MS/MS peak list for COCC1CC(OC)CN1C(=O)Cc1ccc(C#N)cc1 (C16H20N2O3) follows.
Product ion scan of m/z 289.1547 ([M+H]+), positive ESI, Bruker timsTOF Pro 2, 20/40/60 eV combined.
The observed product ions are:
{"MZ": [80.0507, 82.0661, 89.0394, 114.0924, 116.0507, 146.1187, 257.1293, 289.1554], "height": [22, 137, 78, 175, 329, 41, 999, 112], "annotation": ["C5H6N+", "C5H8N+", "C7H5+", "C6H12NO+", "C8H6N+", "C7H16NO2+", "C15H17N2O2+", "C16H21N2O3+"]}
